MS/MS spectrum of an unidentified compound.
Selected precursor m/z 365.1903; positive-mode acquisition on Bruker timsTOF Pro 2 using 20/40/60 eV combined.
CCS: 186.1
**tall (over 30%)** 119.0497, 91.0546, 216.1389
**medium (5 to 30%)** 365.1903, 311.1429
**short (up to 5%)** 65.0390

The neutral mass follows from [M+H]+ as 365.1903 - 1.0073 = 364.1830 Da.
Elemental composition C19H28N2O3S (+2.6 ppm, RDBE 7), picked from 56 formulas within 10 ppm.
Proposed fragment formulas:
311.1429 C15H23N2O3S+, loss of C4H6
216.1389 C14H18NO+, loss of C5H11NO2S
119.0497 C8H7O+, loss of C11H22N2O2S
91.0546 C7H7+, loss of C12H22N2O3S
Assign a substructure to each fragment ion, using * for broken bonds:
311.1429 *N(C1CCCN(C(=O)c2cccc(C)c2)CC1)S(C)(=O)=O
216.1389 *C1CCCN(C(=O)c2cccc(C)c2)CC1
119.0497 *C(=O)c1cccc(C)c1
91.0546 *c1cccc(C)c1
Top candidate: N-cyclobutyl-N-[1-(3-methylbenzoyl)azepan-4-yl]methanesulfonamide, C19H28N2O3S, SMILES Cc1cccc(C(=O)N2CCCC(N(C3CCC3)S(C)(=O)=O)CC2)c1
